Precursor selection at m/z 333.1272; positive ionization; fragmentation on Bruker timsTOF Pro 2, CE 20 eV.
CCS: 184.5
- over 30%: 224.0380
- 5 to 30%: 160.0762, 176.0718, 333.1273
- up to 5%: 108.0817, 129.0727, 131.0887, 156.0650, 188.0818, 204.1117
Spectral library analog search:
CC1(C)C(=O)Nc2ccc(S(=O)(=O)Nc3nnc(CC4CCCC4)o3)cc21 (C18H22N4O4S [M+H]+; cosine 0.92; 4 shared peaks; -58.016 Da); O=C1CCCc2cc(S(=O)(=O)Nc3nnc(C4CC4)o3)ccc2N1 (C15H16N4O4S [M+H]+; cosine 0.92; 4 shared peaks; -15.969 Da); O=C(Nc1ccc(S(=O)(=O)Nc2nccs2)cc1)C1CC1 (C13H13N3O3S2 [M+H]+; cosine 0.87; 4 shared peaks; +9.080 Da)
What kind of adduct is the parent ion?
[M+H-H2O]+
What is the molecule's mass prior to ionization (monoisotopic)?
350.1300
Which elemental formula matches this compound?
C17H22N2O4S
Product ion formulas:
224.0380 C10H10NO3S+; 160.0762 C10H10NO+
Detected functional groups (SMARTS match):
lactam; alcohol; sulfonamide; benzene ring; pyrrolidine
Top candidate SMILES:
O=C1CCCN1c1ccc(S(=O)(=O)N2CCC(O)(C3CC3)C2)cc1
